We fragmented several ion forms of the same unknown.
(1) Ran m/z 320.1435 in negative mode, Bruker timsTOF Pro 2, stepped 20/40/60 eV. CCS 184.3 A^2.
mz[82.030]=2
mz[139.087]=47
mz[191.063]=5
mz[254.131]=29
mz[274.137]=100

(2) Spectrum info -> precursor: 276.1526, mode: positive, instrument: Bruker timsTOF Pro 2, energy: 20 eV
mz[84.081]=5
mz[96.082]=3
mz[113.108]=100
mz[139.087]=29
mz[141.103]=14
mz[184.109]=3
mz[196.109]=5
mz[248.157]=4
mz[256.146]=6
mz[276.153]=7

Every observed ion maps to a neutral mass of 275.1453 from 320.1435 as [M+HCOO]-; 275.1453 from 276.1526 as [M+H]+.
1. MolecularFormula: C12H19F2N3O2
2. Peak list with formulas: from the [M+H]+ precursor, 256.146 C12H19FN3O2+; 141.103 C7H13N2O+; 139.087 C7H11N2O+; 113.108 C6H13N2+; 84.081 C5H10N+
3. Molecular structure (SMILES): CC(F)(F)CCNC(=O)N1CCN(C2CC2)C(=O)C1
